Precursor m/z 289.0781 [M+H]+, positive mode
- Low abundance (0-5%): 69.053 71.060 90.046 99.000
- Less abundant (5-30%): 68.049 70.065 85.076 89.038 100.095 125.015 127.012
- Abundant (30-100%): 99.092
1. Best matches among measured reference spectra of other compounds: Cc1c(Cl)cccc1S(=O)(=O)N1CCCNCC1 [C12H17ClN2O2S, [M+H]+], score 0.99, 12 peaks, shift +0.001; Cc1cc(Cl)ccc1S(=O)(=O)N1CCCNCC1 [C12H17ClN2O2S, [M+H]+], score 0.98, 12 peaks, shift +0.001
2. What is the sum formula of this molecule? C12H17ClN2O2S
3. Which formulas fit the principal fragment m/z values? 125.015 C7H6Cl+, 99.092 C5H11N2+, 89.038 C7H5+, 70.065 C4H8N+, 68.049 C4H6N+
4. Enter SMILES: Cc1ccc(Cl)cc1S(=O)(=O)N1CCCNCC1
5. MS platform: Bruker timsTOF Pro 2
6. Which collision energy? 60 eV
7. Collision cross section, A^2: 162.9
